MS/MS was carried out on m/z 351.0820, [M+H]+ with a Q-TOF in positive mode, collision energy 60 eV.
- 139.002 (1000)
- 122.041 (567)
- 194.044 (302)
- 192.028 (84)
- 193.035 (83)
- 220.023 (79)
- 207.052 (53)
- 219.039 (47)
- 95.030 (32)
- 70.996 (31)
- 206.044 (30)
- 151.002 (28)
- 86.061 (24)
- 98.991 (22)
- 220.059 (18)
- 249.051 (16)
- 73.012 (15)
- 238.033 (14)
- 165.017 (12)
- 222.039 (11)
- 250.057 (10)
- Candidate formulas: C16H15FN2O4S (+3.0 ppm), C8H20ClFN6O2S2 (-4.1 ppm), C11H24ClO6PS (+7.9 ppm), C22H10F4 (+8.2 ppm); 131 CHNOPSFCl formulas within 10 ppm
- Give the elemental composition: C16H15FN2O4S
- Assign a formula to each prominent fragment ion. 220.023 C11H7FNOS+; 219.039 C11H8FN2S+; 192.028 C10H7FNS+; 139.002 C6H3O4+; 95.030 C6H4F+
- Please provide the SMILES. Cc1nc(-c2ccc(F)cc2)sc1C(=O)N1CCOC(C(=O)O)C1
